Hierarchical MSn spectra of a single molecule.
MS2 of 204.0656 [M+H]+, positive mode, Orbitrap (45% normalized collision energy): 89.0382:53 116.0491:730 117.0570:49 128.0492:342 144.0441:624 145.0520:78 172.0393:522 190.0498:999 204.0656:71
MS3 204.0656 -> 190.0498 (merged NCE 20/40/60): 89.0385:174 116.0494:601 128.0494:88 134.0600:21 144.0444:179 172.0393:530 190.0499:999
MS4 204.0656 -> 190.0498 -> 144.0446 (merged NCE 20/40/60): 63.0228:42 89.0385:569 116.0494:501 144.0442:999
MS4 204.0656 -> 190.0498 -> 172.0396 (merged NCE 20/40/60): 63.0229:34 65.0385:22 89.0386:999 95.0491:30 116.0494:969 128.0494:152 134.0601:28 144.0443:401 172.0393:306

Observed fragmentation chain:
C11H10NO3+ -(CH2)-> C10H8NO3+ -(CH2O2)-> C9H6NO+
C11H10NO3+ -(CH2)-> C10H8NO3+ -(H2O)-> C10H6NO2+
- Chemical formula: C11H9NO3
- Top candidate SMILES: COc1c(C(=O)O)cnc2ccccc12
